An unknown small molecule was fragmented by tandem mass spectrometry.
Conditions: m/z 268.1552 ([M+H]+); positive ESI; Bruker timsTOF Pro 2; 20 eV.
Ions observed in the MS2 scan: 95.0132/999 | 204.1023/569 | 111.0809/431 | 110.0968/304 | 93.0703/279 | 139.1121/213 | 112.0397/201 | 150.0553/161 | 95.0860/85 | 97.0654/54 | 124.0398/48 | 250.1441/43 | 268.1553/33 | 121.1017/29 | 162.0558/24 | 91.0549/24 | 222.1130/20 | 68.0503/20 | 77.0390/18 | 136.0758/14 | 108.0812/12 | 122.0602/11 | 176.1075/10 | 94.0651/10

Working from [M+H]+: M = 268.1552 - 1.0073 = 267.1479 Da.
Even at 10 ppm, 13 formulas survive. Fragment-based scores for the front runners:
C14H21NO4 +3.2 ppm, 83%
C12H23F2NOS +4.0 ppm, 32%
C12H18FN5O -6.0 ppm, 42%
C8H22N5O3P +7.1 ppm, 45%
C7H18FN7O3 +9.0 ppm, 49%
Of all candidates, C14H21NO4 explains the product ions best (+3.2 ppm, RDBE 5).
Annotated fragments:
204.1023 C12H14NO2+, loss of C2H8O2
139.1121 C9H15O+, loss of C5H7NO3
112.0397 C5H6NO2+, loss of C9H16O2
111.0809 C7H11O+, loss of C7H11NO3
110.0968 C7H12N+, loss of C7H10O4
95.0132 C5H3O2+, loss of C9H19NO2
93.0703 C7H9+, loss of C7H13NO4
Which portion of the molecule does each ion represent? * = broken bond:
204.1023 *C1CC(*)(CNC(=O)c2ccoc2)C1(C)C
139.1121 *CC1(*)CC(OCC)C1(C)C
112.0397 *NC(=O)c1ccoc1
111.0809 *CC1(O)CC(*)C1(C)C
Answer: C14H21NO4, O=C(NCC1(O)CC(OCC)C1(C)C)c1ccoc1
